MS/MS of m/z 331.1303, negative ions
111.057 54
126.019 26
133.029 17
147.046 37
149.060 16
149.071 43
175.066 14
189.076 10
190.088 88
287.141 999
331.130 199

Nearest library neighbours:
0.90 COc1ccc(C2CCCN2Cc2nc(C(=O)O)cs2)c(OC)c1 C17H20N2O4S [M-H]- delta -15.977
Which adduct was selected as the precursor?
[M-H]-
What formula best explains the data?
C17H20N2O5
Exam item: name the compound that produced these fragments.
2-{[2-(2,4-dimethoxyphenyl)pyrrolidin-1-yl]methyl}-1,3-oxazole-4-carboxylic acid
Structure, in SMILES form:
COc1ccc(C2CCCN2Cc2nc(C(=O)O)co2)c(OC)c1
MS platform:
Bruker timsTOF Pro 2
CE:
stepped 20/40/60 eV
Collision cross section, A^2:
175.3
